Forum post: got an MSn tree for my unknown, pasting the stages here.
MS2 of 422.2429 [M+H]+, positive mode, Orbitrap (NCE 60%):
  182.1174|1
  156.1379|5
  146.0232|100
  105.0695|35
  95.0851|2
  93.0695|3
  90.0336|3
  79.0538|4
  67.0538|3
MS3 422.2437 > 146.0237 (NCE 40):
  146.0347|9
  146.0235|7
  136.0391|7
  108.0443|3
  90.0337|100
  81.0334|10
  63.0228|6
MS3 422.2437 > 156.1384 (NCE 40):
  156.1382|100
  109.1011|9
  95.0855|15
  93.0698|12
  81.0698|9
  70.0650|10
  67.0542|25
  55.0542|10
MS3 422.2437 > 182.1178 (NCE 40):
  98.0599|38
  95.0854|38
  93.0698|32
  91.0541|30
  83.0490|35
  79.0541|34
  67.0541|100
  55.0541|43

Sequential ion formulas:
C25H32N3O3+ -(C17H28N2O)-> C8H4NO2+
C25H32N3O3+ -(C16H14N2O2)-> C9H18NO+
C25H32N3O3+ -(C15H16N2O)-> C10H16NO2+
Assigned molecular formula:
C25H31N3O3
Give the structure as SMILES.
O=C(NCCc1ccccc1)c1ccc(NC(=O)N2CCC(C3CCOCC3)C2)cc1
